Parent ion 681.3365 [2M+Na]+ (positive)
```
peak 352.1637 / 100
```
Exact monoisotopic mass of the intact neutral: 329.1739. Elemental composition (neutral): C18H23N3O3. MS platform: Bruker timsTOF Pro 2. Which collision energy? stepped 20/40/60 eV. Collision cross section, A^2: 244.1.
